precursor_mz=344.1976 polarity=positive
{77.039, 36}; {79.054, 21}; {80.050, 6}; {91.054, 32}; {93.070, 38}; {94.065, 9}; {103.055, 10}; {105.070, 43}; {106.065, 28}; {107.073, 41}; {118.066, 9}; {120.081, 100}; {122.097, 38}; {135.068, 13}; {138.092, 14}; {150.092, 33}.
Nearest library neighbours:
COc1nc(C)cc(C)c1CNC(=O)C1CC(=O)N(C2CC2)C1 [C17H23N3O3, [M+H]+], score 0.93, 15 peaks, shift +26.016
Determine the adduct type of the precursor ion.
[M+H]+
Possible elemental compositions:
C12H31ClN5O2P (-0.2 ppm), C19H25N3O3 (+2.1 ppm), C19H25F4N (-5.8 ppm), C14H31FNO5P (-6.0 ppm); 40 CHNOPSFCl formulas within 10 ppm
Molecular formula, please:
C19H25N3O3
Are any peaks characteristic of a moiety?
91.054 = benzyl/tropylium; 77.039 = phenyl
What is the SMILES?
COCc1ccccc1CNC(=O)NCc1c(C)cc(C)nc1OC
Which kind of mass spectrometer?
Bruker timsTOF Pro 2
CE:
60 eV
CCS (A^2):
178.1
